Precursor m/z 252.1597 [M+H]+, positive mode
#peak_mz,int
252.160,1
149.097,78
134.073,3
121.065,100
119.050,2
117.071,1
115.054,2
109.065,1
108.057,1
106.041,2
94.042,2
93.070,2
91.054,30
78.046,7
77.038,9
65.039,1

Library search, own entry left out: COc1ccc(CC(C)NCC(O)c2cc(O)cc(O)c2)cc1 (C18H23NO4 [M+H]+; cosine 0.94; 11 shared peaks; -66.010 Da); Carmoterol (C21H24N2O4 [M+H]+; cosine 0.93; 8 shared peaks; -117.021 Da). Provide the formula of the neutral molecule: C14H21NO3. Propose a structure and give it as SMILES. CCN(CC(=O)O)C(C)Cc1ccc(OC)cc1. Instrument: Bruker timsTOF Pro 2. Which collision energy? 20/40/60 eV combined. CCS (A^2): 154.5.
